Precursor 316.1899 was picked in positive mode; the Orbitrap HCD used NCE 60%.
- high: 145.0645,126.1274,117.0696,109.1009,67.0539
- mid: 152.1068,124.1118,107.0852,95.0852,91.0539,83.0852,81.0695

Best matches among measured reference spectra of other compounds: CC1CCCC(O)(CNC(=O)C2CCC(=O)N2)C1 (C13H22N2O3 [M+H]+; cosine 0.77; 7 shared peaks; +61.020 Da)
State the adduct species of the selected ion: [M+H]+
Candidate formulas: C9H23F2N7O3 (-1.3 ppm), C12H22FN7O2 (+2.3 ppm), C19H25NO3 (-2.6 ppm), C11H27ClFN5O2 (-3.5 ppm); 10 CHNOPSFCl formulas within 5 ppm
Formula: C19H25NO3
Fragmentation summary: 145.0645 C10H9O+; 126.1274 C8H16N+; 117.0696 C9H9+; 109.1009 C8H13+; 95.0852 C7H11+; 91.0539 C7H7+; 81.0695 C6H9+; 67.0539 C5H7+
What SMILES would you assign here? O=C(O)C(CC(=O)N1CC2CCCCC2C1)Cc1ccccc1
Which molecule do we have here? Mitiglinide
